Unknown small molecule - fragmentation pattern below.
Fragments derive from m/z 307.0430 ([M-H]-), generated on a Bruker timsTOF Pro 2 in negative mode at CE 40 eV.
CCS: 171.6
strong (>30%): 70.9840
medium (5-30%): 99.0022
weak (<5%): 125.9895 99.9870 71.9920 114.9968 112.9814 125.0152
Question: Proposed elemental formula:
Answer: C13H13ClN4OS
Question: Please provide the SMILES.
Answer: O=C(Nc1cnns1)N1CCCC1c1ccccc1Cl
